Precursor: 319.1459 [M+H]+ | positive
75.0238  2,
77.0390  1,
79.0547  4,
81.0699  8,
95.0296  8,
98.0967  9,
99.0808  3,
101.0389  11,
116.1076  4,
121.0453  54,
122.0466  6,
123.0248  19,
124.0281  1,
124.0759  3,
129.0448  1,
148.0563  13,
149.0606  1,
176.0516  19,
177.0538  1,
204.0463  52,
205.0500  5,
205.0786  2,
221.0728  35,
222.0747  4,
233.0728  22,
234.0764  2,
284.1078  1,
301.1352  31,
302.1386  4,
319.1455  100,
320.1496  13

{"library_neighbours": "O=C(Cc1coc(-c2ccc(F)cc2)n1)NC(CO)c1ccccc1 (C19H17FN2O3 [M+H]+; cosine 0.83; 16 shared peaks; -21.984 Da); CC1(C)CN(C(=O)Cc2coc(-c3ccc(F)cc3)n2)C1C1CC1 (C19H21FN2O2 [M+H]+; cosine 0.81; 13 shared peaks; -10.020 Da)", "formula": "C17H19FN2O3", "neutral_losses": "H2O (water) to 301.1352", "smiles": "CC1(C)C(O)CCN1C(=O)Cc1coc(-c2ccc(F)cc2)n1", "name": "2-[2-(4-fluorophenyl)-1,3-oxazol-4-yl]-1-(3-hydroxy-2,2-dimethylpyrrolidin-1-yl)ethan-1-one", "instrument": "Bruker timsTOF Pro 2", "collision_energy": "20/40/60 eV combined", "ccs": "177.4"}
